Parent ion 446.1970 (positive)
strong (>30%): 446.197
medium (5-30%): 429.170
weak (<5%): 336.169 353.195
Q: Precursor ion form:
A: [M+H]+
Q: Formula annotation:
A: C20H27N7O3S
Q: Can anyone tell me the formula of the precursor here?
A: C20H28N7O3S+
Q: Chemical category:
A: Organoheterocyclic compounds > Diazinanes > Piperazines
Q: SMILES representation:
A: CCS(=O)(=O)N1CCN(c2ccc(Nc3ncc(C(N)=O)c(NC4CC4)n3)cc2)CC1
Q: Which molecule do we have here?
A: Cerdulatinib
Q: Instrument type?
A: Orbitrap ID-X
Q: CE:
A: NCE 20
